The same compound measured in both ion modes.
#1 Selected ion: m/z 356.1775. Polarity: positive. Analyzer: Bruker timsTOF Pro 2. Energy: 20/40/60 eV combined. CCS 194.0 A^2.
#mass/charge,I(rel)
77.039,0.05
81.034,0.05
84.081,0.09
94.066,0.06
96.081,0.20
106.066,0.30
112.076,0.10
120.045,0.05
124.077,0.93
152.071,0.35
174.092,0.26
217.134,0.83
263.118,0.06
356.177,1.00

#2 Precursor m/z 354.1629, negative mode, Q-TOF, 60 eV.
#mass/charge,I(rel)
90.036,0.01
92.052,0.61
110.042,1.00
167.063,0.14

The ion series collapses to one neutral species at 355.1702 from 356.1775 as [M+H]+, 355.1702 from 354.1629 as [M-H]-.
1. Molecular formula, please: C20H22FN3O2
2. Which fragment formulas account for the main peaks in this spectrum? from the [M+H]+ precursor, 217.134 C13H17N2O+, 152.071 C8H10NO2+, 112.076 C6H10NO+, 96.081 C6H10N+, 84.081 C5H10N+
3. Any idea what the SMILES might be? O=C(CN1CCC(C(=O)Nc2ccccc2)CC1)Nc1ccc(F)cc1
4. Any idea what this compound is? 1-{[(4-fluorophenyl)carbamoyl]methyl}-N-phenylpiperidine-4-carboxamide
